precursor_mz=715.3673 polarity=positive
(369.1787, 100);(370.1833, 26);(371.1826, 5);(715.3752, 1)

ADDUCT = [2M+Na]+
FORMULA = C19H26N2O4
PRECURSOR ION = C38H52N4NaO8+
FRAGMENTS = 369.1787 C19H26N2NaO4+
INSTRUMENT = Bruker timsTOF Pro 2
COLLISION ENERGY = 20 eV
CCS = 273.9
